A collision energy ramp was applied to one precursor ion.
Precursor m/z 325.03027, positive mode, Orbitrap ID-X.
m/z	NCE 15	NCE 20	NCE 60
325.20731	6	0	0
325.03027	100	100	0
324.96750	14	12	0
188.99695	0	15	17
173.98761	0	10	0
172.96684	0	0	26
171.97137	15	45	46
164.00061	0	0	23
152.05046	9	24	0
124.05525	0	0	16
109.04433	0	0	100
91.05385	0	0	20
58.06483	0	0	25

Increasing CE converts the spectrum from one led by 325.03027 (C15H12Cl2FN2O+) to one led by 109.04433 (C7H6F+).
{"adduct": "[M+H]+", "fragments": "171.97137 C7H4Cl2N+; 152.05046 C8H7FNO+; 124.05525 C7H7FN+; 109.04433 C7H6F+; 91.05385 C7H7+", "formula": "C15H11Cl2FN2O", "name": "N'-(2,4-dichlorobenzylidene)-2-(4-fluorophenyl)acetohydrazide", "smiles": "O=C(Cc1ccc(F)cc1)NN=Cc1ccc(Cl)cc1Cl"}
